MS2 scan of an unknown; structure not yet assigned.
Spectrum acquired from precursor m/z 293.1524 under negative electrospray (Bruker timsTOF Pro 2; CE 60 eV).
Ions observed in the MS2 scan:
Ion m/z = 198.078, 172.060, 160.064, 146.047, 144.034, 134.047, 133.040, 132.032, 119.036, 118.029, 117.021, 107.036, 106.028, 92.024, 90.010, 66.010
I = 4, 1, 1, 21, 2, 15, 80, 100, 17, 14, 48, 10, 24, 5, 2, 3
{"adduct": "[M-H]-", "formula": "C16H18N6", "smiles": "c1ccc(N2CCC(CNc3ncnc4nc[nH]c34)C2)cc1", "name": "N-[(1-phenylpyrrolidin-3-yl)methyl]-7H-purin-6-amine"}
